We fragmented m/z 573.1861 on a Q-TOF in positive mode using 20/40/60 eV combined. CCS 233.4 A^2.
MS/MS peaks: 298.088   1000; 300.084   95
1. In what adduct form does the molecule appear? [2M+Na]+
2. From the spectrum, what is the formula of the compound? C15H17NO2S
3. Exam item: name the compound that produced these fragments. N-[2-(furan-2-yl)ethyl]-4,5,6,7-tetrahydro-1-benzothiophene-3-carboxamide
4. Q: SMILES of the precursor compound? O=C(NCCc1ccco1)c1csc2c1CCCC2
